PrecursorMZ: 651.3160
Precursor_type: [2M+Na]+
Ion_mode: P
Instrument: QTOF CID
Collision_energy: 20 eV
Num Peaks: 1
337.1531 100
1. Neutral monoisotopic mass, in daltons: 314.1630
2. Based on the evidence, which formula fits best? C18H22N2O3
